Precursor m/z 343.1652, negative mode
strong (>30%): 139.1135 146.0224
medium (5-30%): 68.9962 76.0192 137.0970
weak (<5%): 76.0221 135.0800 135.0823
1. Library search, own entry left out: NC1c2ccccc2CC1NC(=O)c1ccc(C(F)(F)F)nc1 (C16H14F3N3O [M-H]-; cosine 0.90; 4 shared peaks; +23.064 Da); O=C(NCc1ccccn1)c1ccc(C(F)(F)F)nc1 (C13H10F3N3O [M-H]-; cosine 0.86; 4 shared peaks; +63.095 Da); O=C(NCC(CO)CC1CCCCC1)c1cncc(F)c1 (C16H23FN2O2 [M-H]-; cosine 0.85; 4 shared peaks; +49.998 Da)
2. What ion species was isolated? [M-H]-
3. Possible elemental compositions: C14H24F4N2O3 (+0.5 ppm), C18H27F2O2P (+2.3 ppm), C17H23F3N2O2 (+3.8 ppm), C10H20F4N8O (+8.3 ppm), C17H29FN2S2 (-9.1 ppm); 48 CHNOPSFCl formulas within 10 ppm
4. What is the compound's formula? C17H23F3N2O2
5. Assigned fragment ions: 146.0224 C6H3F3N-; 139.1135 C9H15O-; 68.9962 CF3-
6. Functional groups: amide; alcohol; pyridine; trifluoromethyl
7. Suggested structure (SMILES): O=C(NCC(CO)CC1CCCCC1)c1ccc(C(F)(F)F)nc1
8. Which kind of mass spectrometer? Bruker timsTOF Pro 2
9. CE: 60 eV
10. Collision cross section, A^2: 185.5
